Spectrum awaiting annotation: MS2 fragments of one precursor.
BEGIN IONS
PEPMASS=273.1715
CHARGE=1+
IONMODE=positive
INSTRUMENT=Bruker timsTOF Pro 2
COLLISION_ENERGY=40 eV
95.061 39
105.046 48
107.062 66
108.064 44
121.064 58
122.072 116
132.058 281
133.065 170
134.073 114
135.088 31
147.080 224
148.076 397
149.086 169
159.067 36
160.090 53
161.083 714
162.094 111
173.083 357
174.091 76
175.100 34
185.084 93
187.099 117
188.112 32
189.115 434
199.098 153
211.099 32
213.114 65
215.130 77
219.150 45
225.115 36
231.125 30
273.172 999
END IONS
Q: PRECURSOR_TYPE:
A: [M+H]+
Q: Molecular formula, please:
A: C15H20N4O
Q: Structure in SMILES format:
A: c1nc2cc(C)cc(N3CC(C)OC(C4CC4)C3)n2n1
Q: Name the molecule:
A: 2-cyclopropyl-6-methyl-4-{7-methyl-[1,2,4]triazolo[1,5-a]pyridin-5-yl}morpholine
